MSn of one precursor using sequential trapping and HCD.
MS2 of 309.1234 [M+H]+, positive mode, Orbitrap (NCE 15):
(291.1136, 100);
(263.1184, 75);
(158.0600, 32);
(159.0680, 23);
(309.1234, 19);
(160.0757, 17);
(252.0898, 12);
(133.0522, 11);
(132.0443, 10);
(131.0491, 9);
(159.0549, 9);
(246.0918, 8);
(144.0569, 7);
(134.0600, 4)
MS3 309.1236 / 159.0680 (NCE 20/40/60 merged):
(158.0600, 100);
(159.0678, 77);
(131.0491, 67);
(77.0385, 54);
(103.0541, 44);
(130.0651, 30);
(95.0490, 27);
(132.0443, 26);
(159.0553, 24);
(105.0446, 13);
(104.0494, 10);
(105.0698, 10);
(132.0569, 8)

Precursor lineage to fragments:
C18H17N2O3+, minus C8H8NO2 gives C10H9NO+
formula	C18H16N2O3
smiles	C#CCOc1ccccc1C=NNC(=O)C(O)c1ccccc1
